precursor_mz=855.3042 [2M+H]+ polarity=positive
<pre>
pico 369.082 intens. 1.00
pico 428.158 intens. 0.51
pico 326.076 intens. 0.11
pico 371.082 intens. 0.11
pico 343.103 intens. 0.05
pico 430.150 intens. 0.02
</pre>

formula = C21H22FN5O2S
name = 1-(2-{[5-(2-fluorophenyl)-4-(4-methylphenyl)-4H-1,2,4-triazol-3-yl]sulfanyl}acetyl)-3-(propan-2-yl)urea
smiles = Cc1ccc(-n2c(SCC(=O)NC(=O)NC(C)C)nnc2-c2ccccc2F)cc1
instrument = Bruker timsTOF Pro 2
collision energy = 20/40/60 eV combined
ccs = 286.1
